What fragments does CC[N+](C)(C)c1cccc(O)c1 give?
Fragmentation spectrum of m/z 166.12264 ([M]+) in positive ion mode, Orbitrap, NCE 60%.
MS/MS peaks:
137.08319	15
136.07538	100
123.06753	4
122.05974	6
121.05189	3
94.04098	4
91.05388	2
44.04932	2
